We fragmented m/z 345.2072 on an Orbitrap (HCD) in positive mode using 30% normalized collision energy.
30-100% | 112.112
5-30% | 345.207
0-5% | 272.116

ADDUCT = [M+H]+
FORMULA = C22H24N4
PRECURSOR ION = C22H25N4+
CLASS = Azoles
SMILES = c1ccc(-c2cn3c4ccccc4nc3n2CCN2CCCCC2)cc1
